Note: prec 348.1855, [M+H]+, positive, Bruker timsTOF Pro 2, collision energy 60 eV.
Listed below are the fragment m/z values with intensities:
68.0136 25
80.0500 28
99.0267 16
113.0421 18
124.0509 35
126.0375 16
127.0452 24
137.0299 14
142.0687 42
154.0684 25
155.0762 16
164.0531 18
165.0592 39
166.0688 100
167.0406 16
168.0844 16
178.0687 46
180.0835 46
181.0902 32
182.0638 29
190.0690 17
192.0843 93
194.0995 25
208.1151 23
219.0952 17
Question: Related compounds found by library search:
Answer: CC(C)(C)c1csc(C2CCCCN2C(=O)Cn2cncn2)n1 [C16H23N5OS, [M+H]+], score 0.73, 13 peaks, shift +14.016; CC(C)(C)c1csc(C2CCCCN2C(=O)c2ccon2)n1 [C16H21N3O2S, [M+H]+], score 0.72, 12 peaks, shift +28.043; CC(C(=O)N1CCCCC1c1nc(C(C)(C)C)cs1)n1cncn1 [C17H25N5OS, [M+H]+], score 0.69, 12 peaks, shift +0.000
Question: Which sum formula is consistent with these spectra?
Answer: C17H25N5OS
Question: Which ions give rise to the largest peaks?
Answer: 192.0843 C11H14NS+, 180.0835 C10H14NS+, 178.0687 C10H12NS+, 166.0688 C9H12NS+, 165.0592 C9H11NS+, 142.0687 C7H12NS+, 124.0509 C5H6N3O+, 80.0500 C5H6N+
Question: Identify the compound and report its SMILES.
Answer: n1nc(C(=O)N2CCCCC2c2nc(C(C)(C)C)cs2)cn1CC
